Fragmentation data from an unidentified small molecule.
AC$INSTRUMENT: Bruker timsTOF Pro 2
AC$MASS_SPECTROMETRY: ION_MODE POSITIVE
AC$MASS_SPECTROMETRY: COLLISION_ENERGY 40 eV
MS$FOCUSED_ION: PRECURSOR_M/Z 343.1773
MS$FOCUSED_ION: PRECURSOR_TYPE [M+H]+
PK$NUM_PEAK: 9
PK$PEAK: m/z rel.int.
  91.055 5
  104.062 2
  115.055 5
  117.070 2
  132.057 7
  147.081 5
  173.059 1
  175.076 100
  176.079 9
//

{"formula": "C18H22N4O3", "smiles": "COc1ccc(C(=O)N2CC(OC)CC2c2ncn[nH]2)cc1C1CC1"}
